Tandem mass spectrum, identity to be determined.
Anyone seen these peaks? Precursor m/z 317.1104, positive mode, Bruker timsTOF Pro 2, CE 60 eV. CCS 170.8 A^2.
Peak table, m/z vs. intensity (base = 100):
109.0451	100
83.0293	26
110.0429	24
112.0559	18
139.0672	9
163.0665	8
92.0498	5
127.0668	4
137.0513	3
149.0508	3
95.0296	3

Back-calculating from [M+H]+, 317.1104 - 1.0073 yields a neutral mass of 316.1031 Da.
formula_candidates=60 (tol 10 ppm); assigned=C17H14F2N2O2; error=+2.5 ppm; rdbe=11
Interpreting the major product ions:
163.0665 C9H8FN2+, loss of C8H7FO2
149.0508 C8H6FN2+, loss of C9H9FO2
137.0513 C7H6FN2+, loss of C10H9FO2
112.0559 C6H7FN+, loss of C11H8FNO2
109.0451 C7H6F+, loss of C10H9FN2O2; fluorobenzyl
92.0498 C6H6N+, loss of C11H9F2NO2
Proposed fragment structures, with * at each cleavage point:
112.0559 *Nc1cc(F)ccc1*
109.0451 *Cc1cccc(F)c1
Correct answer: O=C1CCN(C(=O)Cc2cccc(F)c2)c2ccc(F)cc2N1 with formula C17H14F2N2O2
